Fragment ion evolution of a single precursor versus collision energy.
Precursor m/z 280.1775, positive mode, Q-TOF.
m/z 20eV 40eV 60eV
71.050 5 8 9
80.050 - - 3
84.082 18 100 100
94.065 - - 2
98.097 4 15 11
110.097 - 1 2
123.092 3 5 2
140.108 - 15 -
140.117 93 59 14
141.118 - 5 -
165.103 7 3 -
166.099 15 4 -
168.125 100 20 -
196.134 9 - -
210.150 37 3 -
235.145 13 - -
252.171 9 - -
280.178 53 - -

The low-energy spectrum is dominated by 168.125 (C7H14N5+), the high-energy spectrum by 84.082 (C5H10N+).
Precursor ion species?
[M+H]+
Which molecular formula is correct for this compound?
C13H21N5O2
Write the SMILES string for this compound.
O=C(CC1CCCO1)N1CCCCC1Cc1nn[nH]n1
Exam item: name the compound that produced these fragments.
2-(oxolan-2-yl)-1-{2-[(2H-1,2,3,4-tetrazol-5-yl)methyl]piperidin-1-yl}ethan-1-one
